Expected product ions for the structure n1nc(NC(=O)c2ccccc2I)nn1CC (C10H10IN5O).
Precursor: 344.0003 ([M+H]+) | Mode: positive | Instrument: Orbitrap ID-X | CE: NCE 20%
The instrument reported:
```
140.0564	6 C4H6N5O+
216.0878	4 C10H10N5O+
230.9300	55 C7H4IO+
241.9459	7
297.9836	7
315.9689	3 C8H7IN5O+
325.9893	30 C10H9IN5+
343.9998	100 C10H11IN5O+
```
